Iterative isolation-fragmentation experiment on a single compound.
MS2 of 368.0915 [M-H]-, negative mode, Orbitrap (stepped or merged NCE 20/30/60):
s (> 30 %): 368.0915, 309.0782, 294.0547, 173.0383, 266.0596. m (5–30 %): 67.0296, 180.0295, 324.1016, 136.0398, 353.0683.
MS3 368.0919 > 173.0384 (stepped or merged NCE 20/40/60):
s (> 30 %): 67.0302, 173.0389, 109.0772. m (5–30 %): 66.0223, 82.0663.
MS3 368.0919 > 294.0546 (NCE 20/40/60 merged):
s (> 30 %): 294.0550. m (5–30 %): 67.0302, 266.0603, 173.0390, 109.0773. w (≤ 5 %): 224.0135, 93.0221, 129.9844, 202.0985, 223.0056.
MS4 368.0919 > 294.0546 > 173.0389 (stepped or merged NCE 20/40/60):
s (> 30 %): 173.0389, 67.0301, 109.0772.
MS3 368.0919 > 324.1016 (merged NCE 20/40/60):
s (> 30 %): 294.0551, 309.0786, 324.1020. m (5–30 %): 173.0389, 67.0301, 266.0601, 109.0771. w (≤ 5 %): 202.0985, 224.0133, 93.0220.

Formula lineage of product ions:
C15H18N3O6S- -(C9H9NO4)-> C6H9N2O2S-
C15H18N3O6S- -(C3H6O2)-> C12H12N3O4S- -(C6H3NO2)-> C6H9N2O2S-
C15H18N3O6S- -(CO2)-> C14H18N3O4S-
Q: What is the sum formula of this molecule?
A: C15H19N3O6S
Q: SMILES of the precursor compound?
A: COc1cc(C(=O)O)cc(NS(=O)(=O)c2cnn(C(C)C)c2)c1OC
